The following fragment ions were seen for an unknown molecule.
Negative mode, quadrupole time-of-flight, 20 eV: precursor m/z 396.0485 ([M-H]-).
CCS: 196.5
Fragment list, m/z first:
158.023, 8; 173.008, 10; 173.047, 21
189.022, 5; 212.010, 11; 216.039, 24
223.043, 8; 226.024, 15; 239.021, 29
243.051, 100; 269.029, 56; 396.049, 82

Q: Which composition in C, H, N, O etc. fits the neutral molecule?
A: C16H11ClF3N5O2
Q: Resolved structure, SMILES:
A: COc1ccc(-n2ncc(C(=O)Nc3cccc(Cl)c3)c2C(F)(F)F)nn1
